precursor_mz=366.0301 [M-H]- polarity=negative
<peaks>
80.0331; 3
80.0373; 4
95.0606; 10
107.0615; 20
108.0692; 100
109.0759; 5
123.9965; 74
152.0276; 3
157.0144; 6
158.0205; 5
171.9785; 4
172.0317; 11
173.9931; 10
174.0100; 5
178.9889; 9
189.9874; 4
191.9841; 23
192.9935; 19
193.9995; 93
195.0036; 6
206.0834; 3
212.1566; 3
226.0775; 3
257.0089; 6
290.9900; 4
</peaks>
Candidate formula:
C13H13ClF3N3O2S
What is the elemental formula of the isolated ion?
C13H12ClF3N3O2S-
Peak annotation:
193.9995 C7H4ClF3N-, 191.9841 C7H2ClF3N-, 173.9931 C7H3ClF2N-, 108.0692 C6H8N2-, 107.0615 C6H7N2-, 95.0606 C5H7N2-
Translate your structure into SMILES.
Cc1nn(C)c(C)c1S(=O)(=O)Nc1ccc(Cl)cc1C(F)(F)F
Compound:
N-[4-chloro-2-(trifluoromethyl)phenyl]-1,3,5-trimethyl-1H-pyrazole-4-sulfonamide
Instrument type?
Bruker timsTOF Pro 2
CE:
60 eV
Collision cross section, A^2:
172.4
